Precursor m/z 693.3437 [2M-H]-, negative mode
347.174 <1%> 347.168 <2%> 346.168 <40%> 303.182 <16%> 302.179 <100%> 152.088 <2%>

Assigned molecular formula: C17H22FN5O2. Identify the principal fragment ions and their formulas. 346.168 C17H21FN5O2-; 302.179 C16H21FN5-. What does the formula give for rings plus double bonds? 9. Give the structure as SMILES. c1cc(F)cc(CN2CCCC(n3cc(C(=O)O)nn3)C2)c1N(C)C. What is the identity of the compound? 1-(1-{[2-(dimethylamino)-5-fluorophenyl]methyl}piperidin-3-yl)-1H-1,2,3-triazole-4-carboxylic acid. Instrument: Bruker timsTOF Pro 2. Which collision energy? stepped 20/40/60 eV. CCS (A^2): 256.6.
